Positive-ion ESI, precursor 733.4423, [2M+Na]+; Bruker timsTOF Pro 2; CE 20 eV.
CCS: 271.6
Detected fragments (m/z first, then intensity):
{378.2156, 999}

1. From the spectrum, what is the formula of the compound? C21H29N3O2
2. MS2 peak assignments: 378.2156 C21H29N3NaO2+
